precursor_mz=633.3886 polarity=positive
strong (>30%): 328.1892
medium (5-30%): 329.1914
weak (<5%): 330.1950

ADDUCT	[2M+H]+
FORMULA	C17H24N4O2
INSTRUMENT	Bruker timsTOF Pro 2
COLLISION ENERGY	40 eV
CCS	259.4
